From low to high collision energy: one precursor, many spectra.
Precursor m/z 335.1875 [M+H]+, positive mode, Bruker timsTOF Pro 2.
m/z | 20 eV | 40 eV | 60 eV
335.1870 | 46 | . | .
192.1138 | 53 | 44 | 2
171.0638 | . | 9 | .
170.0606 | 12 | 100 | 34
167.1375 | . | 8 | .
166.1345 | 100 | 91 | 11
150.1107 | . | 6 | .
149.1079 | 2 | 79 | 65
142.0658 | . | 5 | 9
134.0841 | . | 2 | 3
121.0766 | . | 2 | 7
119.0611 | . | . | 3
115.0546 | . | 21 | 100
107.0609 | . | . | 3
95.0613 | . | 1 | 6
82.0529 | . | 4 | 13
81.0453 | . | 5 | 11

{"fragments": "192.1138 C10H14N3O+; 170.0606 C11H8NO+; 166.1345 C9H16N3+; 149.1079 C9H13N2+; 82.0529 C4H6N2+; 81.0453 C4H5N2+", "formula": "C20H22N4O", "smiles": "c1(C(=O)N2CCC(Cc3ncc[nH]3)CC2)ccc(-c2ccccc2)[nH]1"}
